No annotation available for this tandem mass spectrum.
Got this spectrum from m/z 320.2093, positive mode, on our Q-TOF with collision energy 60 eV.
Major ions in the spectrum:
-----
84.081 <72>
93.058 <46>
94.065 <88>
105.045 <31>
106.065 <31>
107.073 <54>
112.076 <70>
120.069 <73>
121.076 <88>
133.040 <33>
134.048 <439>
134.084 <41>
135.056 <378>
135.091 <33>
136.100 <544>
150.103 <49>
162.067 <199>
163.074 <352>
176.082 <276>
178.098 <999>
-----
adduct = [M+H]+
neutral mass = 319.2008
precursor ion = C16H26N5O2+
fragments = 178.098 C9H12N3O+, 176.082 C9H10N3O+, 162.067 C8H8N3O+, 136.100 C8H12N2+, 135.056 C7H7N2O+
diagnostic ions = 84.081 = tetrahydropyridinium (piperidine type)
formula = C16H25N5O2
rdbe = 7
groups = amide, aniline nitrogen, urea, pyridine, piperidine
smiles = CNC(=O)C1CCN(C(=O)NCc2ccnc(N(C)C)c2)CC1
